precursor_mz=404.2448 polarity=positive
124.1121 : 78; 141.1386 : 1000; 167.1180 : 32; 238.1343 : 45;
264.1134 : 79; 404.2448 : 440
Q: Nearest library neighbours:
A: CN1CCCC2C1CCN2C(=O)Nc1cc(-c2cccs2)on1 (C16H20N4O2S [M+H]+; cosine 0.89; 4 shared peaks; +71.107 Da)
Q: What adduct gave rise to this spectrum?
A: [M+H]+
Q: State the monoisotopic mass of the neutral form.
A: 403.2372
Q: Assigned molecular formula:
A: C24H29N5O
Q: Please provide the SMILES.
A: c1ccc(CNC(=O)NC2CCN3CCCC3C2)cc1Cn1cnc2ccccc21
Q: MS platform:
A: Orbitrap ID-X
Q: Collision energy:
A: 20% (normalized)
